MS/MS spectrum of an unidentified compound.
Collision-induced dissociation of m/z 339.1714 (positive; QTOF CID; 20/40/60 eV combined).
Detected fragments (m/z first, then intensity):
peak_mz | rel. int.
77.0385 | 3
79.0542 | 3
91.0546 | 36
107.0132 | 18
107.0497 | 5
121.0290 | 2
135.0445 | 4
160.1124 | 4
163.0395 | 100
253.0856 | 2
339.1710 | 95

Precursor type [M+H]+; M(neutral) = 339.1714 - 1.0073 = 338.1641 Da.
44 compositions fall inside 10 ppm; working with C20H22N2O3 (+3.2 ppm; RDBE 11).
Key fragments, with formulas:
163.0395 C9H7O3+, loss of C11H16N2
160.1124 C11H14N+, loss of C9H9NO3
107.0497 C7H7O+, loss of C13H16N2O2
107.0132 C6H3O2+, loss of C14H20N2O
91.0546 C7H7+, loss of C13H16N2O3; benzyl/tropylium
Observed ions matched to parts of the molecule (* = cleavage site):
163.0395 *C(=O)c1cccc2c1OCCO2
160.1124 *C1CCN(Cc2ccccc2)C1
91.0546 *Cc1ccccc1
Identified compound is N-(1-benzylpyrrolidin-3-yl)-2,3-dihydro-1,4-benzodioxine-5-carboxamide; C20H22N2O3; O1CCOc2cccc(C(=O)NC3CCN(Cc4ccccc4)C3)c21
